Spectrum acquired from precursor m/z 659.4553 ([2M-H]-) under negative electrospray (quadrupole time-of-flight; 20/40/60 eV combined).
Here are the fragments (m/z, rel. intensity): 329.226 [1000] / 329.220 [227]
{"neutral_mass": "330.2307", "formula": "C20H30N2O2"}
